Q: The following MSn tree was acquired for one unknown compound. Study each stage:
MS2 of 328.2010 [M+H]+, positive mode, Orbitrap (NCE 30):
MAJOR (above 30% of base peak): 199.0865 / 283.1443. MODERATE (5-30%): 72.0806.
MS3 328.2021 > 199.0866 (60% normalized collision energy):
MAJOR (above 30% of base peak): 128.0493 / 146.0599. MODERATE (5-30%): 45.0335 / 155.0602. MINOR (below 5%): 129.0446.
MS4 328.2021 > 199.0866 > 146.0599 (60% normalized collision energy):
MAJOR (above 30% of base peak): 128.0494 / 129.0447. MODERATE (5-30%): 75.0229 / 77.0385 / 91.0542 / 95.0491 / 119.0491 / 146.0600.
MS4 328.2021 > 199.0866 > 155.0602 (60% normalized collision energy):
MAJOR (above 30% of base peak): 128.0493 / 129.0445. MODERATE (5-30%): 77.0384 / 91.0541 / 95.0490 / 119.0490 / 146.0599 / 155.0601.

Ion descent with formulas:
C19H26N3O2+ -(C7H15NO)-> C12H11N2O+ -(C3H3N)-> C9H8NO+
C19H26N3O2+ -(C7H15NO)-> C12H11N2O+ -(C2H4O)-> C10H7N2+
Formula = C19H25N3O2
Smiles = CN(C)CCN(C(=O)c1ccc2ccccc2n1)C1CCOCC1
